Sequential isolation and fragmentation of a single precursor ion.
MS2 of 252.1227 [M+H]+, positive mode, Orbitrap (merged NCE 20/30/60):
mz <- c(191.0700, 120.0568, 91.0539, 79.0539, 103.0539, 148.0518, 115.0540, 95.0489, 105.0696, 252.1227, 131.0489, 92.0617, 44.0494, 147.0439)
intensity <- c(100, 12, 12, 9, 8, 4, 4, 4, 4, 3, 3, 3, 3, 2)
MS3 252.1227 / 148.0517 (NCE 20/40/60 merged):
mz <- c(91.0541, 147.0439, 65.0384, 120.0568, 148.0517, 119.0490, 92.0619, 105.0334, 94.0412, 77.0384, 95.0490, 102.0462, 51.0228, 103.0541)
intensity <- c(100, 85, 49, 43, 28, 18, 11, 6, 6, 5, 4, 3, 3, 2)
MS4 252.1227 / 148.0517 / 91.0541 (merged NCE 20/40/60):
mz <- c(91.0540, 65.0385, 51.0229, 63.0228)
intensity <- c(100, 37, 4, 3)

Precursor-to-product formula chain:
C13H18NO4+, minus C4H10NO2 gives C9H8O2+, minus C2HO2 gives C7H7+
- Molecular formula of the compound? C13H17NO4
- Identify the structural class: Benzoic acids and derivatives
- What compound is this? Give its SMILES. C=CCc1cc(OC)c(O)c(C(=O)NCCO)c1
- Compound: Alibendol
